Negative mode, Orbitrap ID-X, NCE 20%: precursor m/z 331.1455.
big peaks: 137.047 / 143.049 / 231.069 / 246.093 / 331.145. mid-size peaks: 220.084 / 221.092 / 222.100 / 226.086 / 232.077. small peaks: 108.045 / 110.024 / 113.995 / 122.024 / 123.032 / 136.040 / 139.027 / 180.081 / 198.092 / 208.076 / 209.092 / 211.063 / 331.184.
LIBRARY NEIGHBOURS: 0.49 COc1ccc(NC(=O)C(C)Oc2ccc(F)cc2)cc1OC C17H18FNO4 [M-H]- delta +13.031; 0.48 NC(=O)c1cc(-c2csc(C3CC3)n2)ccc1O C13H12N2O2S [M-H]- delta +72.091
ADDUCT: [M-H]-
FORMULA: C18H21FN2O3
RDBE: 9
GROUPS: amide, benzene ring, pyridine, aryl fluoride
SMILES: Cc1cc(=O)c(OCc2ccccc2F)cn1CC(=O)NC(C)C
